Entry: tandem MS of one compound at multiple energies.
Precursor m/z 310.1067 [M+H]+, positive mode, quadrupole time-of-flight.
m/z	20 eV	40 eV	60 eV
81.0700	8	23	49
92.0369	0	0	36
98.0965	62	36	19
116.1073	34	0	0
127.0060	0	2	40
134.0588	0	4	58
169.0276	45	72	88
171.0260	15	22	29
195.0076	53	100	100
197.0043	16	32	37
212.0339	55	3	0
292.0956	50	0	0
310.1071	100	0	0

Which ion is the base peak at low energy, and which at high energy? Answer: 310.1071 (C13H17ClN5O2+) and 195.0076 (C7H4ClN4O+), respectively.
1. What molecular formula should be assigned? C13H16ClN5O2
2. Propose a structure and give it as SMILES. O=C(Nc1nc2ccc(Cl)cn2n1)NC1CCCCC1O
